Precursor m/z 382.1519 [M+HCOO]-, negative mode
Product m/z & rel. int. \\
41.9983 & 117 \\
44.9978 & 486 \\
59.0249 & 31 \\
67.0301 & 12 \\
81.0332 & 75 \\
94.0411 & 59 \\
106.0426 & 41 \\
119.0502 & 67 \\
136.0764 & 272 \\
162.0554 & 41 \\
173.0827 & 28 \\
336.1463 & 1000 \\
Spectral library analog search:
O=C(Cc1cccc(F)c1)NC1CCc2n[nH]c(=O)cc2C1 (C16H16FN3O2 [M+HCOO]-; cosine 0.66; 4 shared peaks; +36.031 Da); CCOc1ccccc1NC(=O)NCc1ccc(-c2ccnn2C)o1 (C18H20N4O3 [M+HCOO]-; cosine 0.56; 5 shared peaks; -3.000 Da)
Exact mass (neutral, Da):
337.1539
Which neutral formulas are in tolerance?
C18H19N5O2 (-0.5 ppm), C15H23ClF3N3 (+1.3 ppm), C17H23NO6 (+3.4 ppm); 18 CHNOPSFCl formulas within 5 ppm
Which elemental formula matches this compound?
C18H19N5O2
Assign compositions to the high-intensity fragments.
336.1463 C18H18N5O2-, 162.0554 C9H8NO2-, 136.0764 C8H10NO-, 119.0502 C8H7O-, 106.0426 C7H6O-, 94.0411 C4H4N3-, 81.0332 C3H3N3-, 41.9983 CNO-
What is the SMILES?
O=C(NCCc1ccc(O)cc1)Nc1ccn(Cc2ccccn2)n1
Instrument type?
Orbitrap ID-X
Collision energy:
merged NCE 15/20/60
